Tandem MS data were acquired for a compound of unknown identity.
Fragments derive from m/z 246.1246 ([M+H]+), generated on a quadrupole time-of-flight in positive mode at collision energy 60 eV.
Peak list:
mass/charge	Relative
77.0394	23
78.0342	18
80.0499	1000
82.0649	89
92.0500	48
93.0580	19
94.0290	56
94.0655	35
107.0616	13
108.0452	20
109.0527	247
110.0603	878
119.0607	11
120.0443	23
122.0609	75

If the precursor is [M+H]+, then M = 246.1246 - 1.0073 = 245.1173 Da.
Accurate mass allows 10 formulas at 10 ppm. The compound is C13H15N3O2 (+3.7 ppm, 8 rings plus double bonds).
Taking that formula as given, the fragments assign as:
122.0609 C7H8NO+, loss of C6H8N2O
110.0603 C6H8NO+, loss of C7H8N2O
109.0527 C6H7NO+, loss of C7H9N2O
94.0655 C6H8N+, loss of C7H8N2O2
94.0290 C5H4NO+, loss of C8H12N2O
92.0500 C6H6N+, loss of C7H10N2O2
82.0649 C5H8N+, loss of C8H8N2O2
80.0499 C5H6N+, loss of C8H10N2O2
Interpreted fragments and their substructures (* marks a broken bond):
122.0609 *COc1cccnc1C
110.0603 *Oc1cccnc1C
109.0527 *Oc1cccnc1C
94.0655 *c1cccnc1C
Matched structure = 3-[(5-cyclobutyl-1,3,4-oxadiazol-2-yl)methoxy]-2-methylpyridine, C13H15N3O2, c1cnc(C)c(OCc2nnc(C3CCC3)o2)c1
